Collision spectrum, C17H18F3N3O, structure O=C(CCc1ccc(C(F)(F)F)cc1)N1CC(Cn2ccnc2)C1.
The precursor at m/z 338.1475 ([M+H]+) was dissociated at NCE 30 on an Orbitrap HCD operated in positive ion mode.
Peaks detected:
n	m/z	rel_int	ion
1	318.1411	100	C17H18F2N3O+
2	338.1472	37	C17H19F3N3O+
3	70.0645	16	C4H8N+
4	164.0813	6	C8H10N3O+
5	138.1020	4	C7H12N3+
6	139.0859	4
7	109.0754	4	C6H9N2+
8	121.0753	4	C7H9N2+
9	173.0567	3	C9H8F3+
10	69.0441	2	C3H5N2+
11	153.0505	2	C9H7F2+
12	81.0329	2	C5H5O+
